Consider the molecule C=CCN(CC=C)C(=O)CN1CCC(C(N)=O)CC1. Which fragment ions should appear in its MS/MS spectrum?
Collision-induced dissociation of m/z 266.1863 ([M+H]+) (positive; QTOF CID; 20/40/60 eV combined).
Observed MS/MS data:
mz,intensity,formula
84.0805,2,C5H10N+
94.0653,3,C6H8N+
96.0810,17,C6H10N+
98.0602,19,C5H8NO+
112.0761,12,C6H10NO+
124.0761,6,C7H10NO+
141.1028,100,C7H13N2O+
249.1603,20,C14H21N2O2+
266.1867,24,C14H24N3O2+
Ion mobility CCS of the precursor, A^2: 164.6
